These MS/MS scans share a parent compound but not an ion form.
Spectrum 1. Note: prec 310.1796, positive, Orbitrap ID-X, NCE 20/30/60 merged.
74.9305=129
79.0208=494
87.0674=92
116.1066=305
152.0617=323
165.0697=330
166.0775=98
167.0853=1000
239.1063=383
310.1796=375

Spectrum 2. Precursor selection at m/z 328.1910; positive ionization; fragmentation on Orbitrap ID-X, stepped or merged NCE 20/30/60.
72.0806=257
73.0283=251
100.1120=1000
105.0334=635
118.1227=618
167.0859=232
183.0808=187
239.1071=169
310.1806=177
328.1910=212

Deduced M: 327.1829 from 310.1796 as [M+H-H2O]+, 327.1837 from 328.1910 as [M+H]+.
{"formula": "C20H25NO3", "fragments": "from the [M+H]+ precursor, 118.1227 C6H16NO+, 105.0334 C7H5O+, 100.1120 C6H14N+, 73.0283 C3H5O2+, 72.0806 C4H10N+", "class": "Diphenylmethanes", "name": "Benactyzine", "smiles": "CCN(CC)CCOC(=O)C(O)(c1ccccc1)c1ccccc1"}
